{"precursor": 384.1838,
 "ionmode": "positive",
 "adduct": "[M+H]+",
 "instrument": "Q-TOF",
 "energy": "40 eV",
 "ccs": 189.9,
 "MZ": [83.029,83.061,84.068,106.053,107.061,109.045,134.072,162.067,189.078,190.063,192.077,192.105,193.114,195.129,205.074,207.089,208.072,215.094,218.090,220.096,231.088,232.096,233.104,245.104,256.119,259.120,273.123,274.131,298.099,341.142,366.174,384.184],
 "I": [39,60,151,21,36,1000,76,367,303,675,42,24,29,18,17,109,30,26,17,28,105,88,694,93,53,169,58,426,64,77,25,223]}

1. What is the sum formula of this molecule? C20H22FN5O2
2. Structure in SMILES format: Cc1cc(C(=O)N2CCN(Cc3cccc(F)c3)CC2)c2c(=O)[nH]n(C)c2n1
